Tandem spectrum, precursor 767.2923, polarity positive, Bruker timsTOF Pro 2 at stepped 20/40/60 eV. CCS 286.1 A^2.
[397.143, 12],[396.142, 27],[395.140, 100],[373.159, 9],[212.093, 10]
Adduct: [2M+Na]+. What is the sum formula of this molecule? C20H24N2O3S.
